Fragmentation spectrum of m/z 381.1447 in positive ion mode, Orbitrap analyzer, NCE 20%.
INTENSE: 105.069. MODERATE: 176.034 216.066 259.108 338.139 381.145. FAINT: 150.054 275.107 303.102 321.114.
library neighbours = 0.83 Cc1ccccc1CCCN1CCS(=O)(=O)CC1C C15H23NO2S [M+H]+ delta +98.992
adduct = [M+H]+
neutral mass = 380.1372
candidate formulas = C12H22FN6O5P (+0.2 ppm), C21H20N2O5 (+0.5 ppm), C21H26ClFOS (-0.7 ppm), C13H21F5N2O5 (+0.9 ppm), C24H19F3O (-3.6 ppm); 60 CHNOPSFCl formulas within 5 ppm
formula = C21H20N2O5
smiles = CC1=C(C(=O)OCCc2ccccc2)C(c2ccc3c(c2)OCO3)NC(=O)N1
